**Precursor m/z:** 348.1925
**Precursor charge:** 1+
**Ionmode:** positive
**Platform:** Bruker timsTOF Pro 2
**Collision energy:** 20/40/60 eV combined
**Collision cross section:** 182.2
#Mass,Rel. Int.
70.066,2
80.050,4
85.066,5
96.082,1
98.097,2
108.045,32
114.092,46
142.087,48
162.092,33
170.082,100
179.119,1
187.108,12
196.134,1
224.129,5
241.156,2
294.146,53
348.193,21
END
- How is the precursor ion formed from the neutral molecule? [M+H]+
- what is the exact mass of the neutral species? 347.1845
- Precursor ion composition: C18H26N3O4+
- Formula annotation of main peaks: 294.146 C14H20N3O4+; 170.082 C8H12NO3+; 142.087 C7H12NO2+
- Peak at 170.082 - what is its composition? C8H12NO3+
- What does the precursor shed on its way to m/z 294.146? C4H6
- Composition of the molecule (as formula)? C18H25N3O4
- What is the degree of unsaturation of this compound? 8
- Please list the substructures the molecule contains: amide, lactam, alcohol, pyridine
- Translate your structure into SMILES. O=C(CN1CCCCC(O)C1=O)NCc1ccc(OCC2CC2)nc1
